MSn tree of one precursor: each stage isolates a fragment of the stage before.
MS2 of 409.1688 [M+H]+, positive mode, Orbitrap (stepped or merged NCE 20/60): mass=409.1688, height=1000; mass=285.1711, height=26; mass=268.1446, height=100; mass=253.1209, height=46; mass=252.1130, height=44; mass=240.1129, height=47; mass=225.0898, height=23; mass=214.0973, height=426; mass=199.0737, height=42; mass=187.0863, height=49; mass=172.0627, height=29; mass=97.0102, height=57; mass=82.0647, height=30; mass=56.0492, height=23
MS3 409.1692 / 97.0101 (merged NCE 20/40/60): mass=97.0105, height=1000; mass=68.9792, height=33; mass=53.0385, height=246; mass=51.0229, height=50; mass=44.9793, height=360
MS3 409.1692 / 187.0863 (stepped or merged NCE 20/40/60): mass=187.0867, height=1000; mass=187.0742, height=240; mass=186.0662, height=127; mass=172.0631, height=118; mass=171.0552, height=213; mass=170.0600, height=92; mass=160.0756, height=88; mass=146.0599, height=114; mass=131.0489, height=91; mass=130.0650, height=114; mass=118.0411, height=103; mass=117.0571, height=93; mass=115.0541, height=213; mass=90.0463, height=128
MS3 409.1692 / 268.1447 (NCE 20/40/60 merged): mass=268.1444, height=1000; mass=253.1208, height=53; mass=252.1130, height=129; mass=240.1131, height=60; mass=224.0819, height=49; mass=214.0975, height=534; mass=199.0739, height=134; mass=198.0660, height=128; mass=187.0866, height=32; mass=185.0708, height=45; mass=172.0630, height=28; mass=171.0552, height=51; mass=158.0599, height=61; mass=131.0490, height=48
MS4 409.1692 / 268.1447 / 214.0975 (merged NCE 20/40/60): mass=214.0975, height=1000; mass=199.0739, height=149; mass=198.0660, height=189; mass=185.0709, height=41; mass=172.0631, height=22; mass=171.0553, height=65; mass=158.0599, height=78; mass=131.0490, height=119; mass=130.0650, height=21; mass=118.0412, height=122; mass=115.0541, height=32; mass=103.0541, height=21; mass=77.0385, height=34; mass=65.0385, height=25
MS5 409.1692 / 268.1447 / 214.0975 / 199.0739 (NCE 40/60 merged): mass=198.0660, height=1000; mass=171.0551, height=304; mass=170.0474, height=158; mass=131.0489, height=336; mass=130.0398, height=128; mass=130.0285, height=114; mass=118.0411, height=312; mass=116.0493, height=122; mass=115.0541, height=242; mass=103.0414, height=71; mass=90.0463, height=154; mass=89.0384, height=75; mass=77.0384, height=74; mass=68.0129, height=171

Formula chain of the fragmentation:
C22H25N4O2S+, minus C17H20N4O2 gives C5H5S+
C22H25N4O2S+, minus C11H14N2OS gives C11H11N2O+
C22H25N4O2S+, minus C6H7NOS gives C16H18N3O+, minus C4H6 gives C12H12N3O+, minus CH3 gives C11H9N3O+
FORMULA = C22H24N4O2S
SMILES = COc1ccccc1-c1ccc(N2CCC(NC(=O)Cc3ccsc3)CC2)nn1
